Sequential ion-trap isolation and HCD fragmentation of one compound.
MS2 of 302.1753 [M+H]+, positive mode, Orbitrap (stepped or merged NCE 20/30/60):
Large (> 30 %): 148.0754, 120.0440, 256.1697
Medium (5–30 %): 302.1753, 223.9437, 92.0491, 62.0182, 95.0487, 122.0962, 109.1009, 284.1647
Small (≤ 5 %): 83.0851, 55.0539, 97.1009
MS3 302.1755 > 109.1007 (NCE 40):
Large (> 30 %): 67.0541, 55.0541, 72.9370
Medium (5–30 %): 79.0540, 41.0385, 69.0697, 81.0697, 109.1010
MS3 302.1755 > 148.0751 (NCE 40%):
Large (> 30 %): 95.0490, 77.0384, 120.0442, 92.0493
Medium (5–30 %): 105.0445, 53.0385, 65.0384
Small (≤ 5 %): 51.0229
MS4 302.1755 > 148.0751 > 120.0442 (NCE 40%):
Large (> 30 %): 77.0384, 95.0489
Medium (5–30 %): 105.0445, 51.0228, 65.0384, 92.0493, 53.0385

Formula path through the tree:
C18H24NO3+ -(C10H11NO3)-> C8H13+
C18H24NO3+ -(C9H14O2)-> C9H10NO+ -(C2H4)-> C7H6NO+
Question: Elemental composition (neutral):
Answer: C18H23NO3
Question: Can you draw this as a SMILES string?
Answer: CCN(C(=O)C12CCC(C)(C(=O)O1)C2(C)C)c1ccccc1
